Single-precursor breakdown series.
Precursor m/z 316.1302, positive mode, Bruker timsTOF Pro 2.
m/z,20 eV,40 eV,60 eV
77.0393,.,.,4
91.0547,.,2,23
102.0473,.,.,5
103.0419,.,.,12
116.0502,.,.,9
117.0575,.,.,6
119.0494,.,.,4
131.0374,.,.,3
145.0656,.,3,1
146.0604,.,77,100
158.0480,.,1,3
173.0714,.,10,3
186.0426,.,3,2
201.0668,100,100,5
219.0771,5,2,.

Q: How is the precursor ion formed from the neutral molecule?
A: [M+H]+
Q: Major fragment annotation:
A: 201.0668 C11H9N2O2+, 91.0547 C7H7+
Q: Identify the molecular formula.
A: C16H17N3O4
Q: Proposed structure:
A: COc1ccc(-c2cc(C(=O)N(CC(=O)O)C3CC3)[nH]n2)cc1
Q: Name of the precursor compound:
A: 2-{N-cyclopropyl-1-[3-(4-methoxyphenyl)-1H-pyrazol-5-yl]formamido}acetic acid
